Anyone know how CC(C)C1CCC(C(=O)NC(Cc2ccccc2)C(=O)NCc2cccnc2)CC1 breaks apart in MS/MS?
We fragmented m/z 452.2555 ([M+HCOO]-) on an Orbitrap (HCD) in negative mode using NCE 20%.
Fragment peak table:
406.248; 1.00 / 237.101; 0.52 / 44.998; 0.13
